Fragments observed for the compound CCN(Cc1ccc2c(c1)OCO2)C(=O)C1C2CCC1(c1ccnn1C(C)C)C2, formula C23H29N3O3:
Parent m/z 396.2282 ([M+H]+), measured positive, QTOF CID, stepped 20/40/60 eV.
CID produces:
Large (30-100%) at m/z 135.045 [C8H7O2+] 396.230 [C23H30N3O3+].
Medium (5-30%) at m/z 77.039 [C6H5+] 133.077 [C8H9N2+].
Small (0-5%) at m/z 79.055 [C6H7+] 105.034 [C7H5O+].
